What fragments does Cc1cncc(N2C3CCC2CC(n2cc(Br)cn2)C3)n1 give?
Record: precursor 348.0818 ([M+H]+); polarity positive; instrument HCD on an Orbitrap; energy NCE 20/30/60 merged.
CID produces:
<peaks>
67.0541/27.2
91.0542/7.6
93.0698/14.8
95.0491/2.4
110.0713/21.9
111.0553/3.9
122.0713/6.2
148.0871/3.2
160.0871/6.6
174.1029/3.4
202.1339/100.0
348.0816/40.1
</peaks>
